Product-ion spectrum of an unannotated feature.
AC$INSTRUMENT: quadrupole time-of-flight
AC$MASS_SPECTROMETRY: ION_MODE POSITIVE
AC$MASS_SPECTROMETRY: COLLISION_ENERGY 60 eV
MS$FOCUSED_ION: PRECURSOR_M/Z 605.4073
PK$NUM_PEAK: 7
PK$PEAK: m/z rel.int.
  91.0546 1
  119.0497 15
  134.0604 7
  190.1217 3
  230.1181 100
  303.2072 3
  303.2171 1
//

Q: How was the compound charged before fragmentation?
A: [2M+H]+
Q: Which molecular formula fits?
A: C18H26N2O2
Q: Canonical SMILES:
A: CCC(C)NC(=O)c1cccc(CNC(=O)C2CCCC2)c1
